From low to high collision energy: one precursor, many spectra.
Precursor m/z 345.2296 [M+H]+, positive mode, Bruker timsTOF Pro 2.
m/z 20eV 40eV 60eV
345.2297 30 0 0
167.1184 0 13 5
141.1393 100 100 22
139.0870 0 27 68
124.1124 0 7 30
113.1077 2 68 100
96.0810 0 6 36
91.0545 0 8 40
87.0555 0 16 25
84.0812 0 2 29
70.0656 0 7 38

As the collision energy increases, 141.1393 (C8H17N2+) gives way to 113.1077 (C6H13N2+) as the dominant ion.
- Peak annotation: 167.1184 C9H15N2O+, 141.1393 C8H17N2+, 139.0870 C7H11N2O+, 124.1124 C8H14N+, 113.1077 C6H13N2+, 96.0810 C6H10N+, 91.0545 C7H7+, 87.0555 C3H7N2O+
- Chemical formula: C19H28N4O2
- Output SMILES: O=C(Cc1ccccc1)NCCNC(=O)N1CCC(N2CCCC2)C1
